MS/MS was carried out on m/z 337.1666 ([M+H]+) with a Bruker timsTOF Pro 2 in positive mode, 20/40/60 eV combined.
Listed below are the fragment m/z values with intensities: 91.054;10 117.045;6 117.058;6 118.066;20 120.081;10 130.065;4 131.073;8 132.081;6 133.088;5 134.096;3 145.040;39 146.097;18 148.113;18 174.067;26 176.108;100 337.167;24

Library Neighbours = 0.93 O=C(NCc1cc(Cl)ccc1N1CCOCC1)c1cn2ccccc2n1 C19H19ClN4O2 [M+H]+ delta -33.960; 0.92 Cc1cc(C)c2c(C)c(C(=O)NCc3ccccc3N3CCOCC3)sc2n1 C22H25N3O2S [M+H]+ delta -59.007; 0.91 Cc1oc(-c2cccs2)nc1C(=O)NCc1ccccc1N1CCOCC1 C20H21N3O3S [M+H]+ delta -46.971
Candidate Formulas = C11H22ClFN8O (+1.2 ppm), C19H20N4O2 (+2.1 ppm), C14H21ClN8 (+4.6 ppm), C16H26F2O3S (+6.7 ppm), C12H25N4O5P (+9.1 ppm); 44 CHNOPSFCl formulas within 10 ppm
Formula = C19H20N4O2
Groups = amide; aniline nitrogen; benzene ring; pyridine; morpholine; imidazole
Name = N-{[2-(morpholin-4-yl)phenyl]methyl}imidazo[1,2-a]pyridine-2-carboxamide
Smiles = O=C(NCc1ccccc1N1CCOCC1)c1cn2ccccc2n1
